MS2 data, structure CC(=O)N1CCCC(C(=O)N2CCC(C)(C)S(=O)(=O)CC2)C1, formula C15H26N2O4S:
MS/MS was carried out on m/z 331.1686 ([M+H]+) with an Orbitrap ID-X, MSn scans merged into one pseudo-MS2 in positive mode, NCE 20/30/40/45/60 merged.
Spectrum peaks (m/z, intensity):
41.0386:5[C3H5+] 65.0385:19[C5H5+] 69.0697:8[C5H9+] 84.0806:16[C5H10N+] 92.0494:11[C6H6N+] 110.0600:21[C6H8NO+] 112.0755:51[C6H10NO+] 119.0604:50[C7H7N2+] 126.0911:9[C7H12NO+] 145.0759:100 154.0861:9[C8H12NO2+] 331.1676:25[C15H27N2O4S+]
